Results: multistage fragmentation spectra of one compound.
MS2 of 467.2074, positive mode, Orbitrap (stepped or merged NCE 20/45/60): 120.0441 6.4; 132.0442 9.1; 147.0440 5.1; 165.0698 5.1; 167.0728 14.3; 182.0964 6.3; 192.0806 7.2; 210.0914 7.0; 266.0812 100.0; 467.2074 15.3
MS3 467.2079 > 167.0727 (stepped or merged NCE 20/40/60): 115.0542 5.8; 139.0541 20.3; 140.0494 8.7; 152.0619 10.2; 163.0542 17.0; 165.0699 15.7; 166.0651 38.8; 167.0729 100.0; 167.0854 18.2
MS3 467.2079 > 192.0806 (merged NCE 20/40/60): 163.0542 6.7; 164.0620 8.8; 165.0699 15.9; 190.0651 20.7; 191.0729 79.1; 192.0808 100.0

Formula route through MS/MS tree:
C28H27N4O3+ -(C16H18N3O3)-> C12H9N+
C28H27N4O3+ -(C14H17N3O3)-> C14H10N+
ADDUCT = [M+H]+
FORMULA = C28H26N4O3
SMILES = O=C(Nc1cccc(C(=O)N2CCC(c3c[nH]c4ncccc34)CC2)c1)C1Cc2ccccc2O1
